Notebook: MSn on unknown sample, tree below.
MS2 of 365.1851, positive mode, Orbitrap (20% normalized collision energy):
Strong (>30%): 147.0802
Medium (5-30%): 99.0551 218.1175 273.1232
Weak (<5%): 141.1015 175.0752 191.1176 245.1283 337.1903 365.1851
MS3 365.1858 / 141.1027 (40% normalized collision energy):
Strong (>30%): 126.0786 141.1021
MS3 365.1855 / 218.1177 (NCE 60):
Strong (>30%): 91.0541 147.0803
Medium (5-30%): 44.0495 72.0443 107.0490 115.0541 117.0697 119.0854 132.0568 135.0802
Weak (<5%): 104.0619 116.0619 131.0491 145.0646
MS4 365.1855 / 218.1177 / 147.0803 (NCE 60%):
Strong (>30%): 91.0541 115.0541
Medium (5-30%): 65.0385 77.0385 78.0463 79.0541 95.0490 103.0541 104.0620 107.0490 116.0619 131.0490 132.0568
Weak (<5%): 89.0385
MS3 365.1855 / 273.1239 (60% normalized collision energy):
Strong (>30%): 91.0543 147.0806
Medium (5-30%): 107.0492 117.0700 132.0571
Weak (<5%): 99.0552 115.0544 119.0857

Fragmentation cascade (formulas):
C22H25N2O3+, minus C15H12O2 gives C7H13N2O+
C22H25N2O3+, minus C9H9NO gives C13H16NO2+, minus C3H5NO gives C10H11O+
C22H25N2O3+, minus C7H8 gives C15H17N2O3+
ADDUCT	[M+H]+
FORMULA	C22H24N2O3
SMILES	COc1ccc2c(c1)C(C(=O)N1CCNC(=O)C1c1ccccc1C)CC2
